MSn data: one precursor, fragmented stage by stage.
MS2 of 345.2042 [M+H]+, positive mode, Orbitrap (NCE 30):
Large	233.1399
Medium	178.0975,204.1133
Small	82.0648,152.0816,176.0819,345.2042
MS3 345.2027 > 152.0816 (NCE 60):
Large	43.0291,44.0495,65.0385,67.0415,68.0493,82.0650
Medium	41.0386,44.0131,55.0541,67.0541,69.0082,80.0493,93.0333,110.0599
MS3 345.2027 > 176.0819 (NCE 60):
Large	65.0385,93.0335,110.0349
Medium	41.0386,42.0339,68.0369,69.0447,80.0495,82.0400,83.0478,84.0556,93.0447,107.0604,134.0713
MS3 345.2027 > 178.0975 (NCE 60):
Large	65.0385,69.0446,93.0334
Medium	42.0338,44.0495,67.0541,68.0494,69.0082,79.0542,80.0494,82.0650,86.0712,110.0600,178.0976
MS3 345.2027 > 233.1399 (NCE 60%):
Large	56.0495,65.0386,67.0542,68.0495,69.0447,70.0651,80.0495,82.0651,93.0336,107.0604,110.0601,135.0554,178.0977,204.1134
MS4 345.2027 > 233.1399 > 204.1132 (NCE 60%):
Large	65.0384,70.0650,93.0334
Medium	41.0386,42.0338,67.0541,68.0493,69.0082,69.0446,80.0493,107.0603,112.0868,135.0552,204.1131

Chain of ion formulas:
C17H25N6O2+ -(C10H15N3O)-> C7H10N3O+
C17H25N6O2+ -(C8H15N3O)-> C9H10N3O+
C17H25N6O2+ -(C8H13N3O)-> C9H12N3O+
C17H25N6O2+ -(C5H8N2O)-> C12H17N4O+ -(CH3N)-> C11H14N3O+
Neutral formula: C17H24N6O2
Best-matching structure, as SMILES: n1c(C2CC2)cc(=O)[nH]c1N1CCN(Cc2nc(C(C)C)no2)CC1
